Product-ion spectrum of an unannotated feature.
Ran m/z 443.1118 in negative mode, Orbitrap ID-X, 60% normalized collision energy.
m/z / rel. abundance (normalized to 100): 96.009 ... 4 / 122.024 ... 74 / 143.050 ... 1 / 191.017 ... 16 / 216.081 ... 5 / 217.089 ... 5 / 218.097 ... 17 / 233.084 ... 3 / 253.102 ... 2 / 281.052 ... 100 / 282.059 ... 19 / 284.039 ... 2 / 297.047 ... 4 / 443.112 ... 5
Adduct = [M-H]-
Formula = C22H24N2O4S2
Smiles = O=S(=O)(Nc1ccc(S(=O)(=O)NC2CCCCC2)cc1)c1ccc2ccccc2c1
